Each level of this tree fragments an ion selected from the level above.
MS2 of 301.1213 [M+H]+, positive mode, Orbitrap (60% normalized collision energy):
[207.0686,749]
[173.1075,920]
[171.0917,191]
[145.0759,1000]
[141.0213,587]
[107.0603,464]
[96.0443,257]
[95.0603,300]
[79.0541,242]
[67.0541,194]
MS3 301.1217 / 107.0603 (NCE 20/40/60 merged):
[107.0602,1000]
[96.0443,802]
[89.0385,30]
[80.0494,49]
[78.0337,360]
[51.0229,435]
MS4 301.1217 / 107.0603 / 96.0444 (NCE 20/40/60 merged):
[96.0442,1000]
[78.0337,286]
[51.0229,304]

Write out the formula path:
C16H18ClN4+, minus C10H11ClN2 gives C6H7N2+
FORMULA	C16H17ClN4
SMILES	Clc1cnccc1N1CCC2CN(c3ccccn3)CC21
NAME	3-chloro-4-[5-(pyridin-2-yl)-octahydropyrrolo[3,4-b]pyrrol-1-yl]pyridine
